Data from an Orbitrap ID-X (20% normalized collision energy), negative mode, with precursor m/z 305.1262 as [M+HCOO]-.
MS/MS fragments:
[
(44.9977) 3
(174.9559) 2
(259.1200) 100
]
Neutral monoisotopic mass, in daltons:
260.1273
Which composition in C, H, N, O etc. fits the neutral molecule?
C13H16N4O2
Substructures:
amide, alcohol, benzene ring, pyrimidine
Connectivity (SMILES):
CCC(CO)NC(=O)c1ccc2c(N)ncnc2c1
